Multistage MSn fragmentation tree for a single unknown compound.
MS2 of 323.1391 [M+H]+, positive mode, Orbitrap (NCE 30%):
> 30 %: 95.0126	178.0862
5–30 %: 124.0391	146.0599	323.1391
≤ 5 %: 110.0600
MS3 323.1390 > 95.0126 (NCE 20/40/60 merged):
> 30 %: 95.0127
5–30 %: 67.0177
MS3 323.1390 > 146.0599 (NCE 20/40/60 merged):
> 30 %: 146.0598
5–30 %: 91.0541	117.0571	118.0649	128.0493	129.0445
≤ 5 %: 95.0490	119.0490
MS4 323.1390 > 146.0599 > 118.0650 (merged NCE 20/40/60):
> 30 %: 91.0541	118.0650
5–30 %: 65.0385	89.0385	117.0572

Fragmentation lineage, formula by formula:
C19H19N2O3+ -(C14H16N2O)-> C5H3O2+
C19H19N2O3+ -(C10H11NO2)-> C9H8NO+ -(CO)-> C8H8N+
Q: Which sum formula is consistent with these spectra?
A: C19H18N2O3
Q: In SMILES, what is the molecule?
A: O=C(c1ccoc1)N1CCC(Oc2cccc3cccnc23)CC1
